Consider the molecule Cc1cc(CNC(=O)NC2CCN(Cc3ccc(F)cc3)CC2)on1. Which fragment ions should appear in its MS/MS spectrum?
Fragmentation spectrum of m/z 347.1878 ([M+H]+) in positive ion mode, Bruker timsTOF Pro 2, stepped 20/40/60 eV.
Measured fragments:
+++, 30-100%	109.045 [C7H6F+] / 347.188 [C18H24FN4O2+]
++, 5-30%	83.030 / 192.119 [C12H15FN+] / 209.145 [C12H18FN2+]
+, 0-5%	235.125 [C13H16FN2O+]
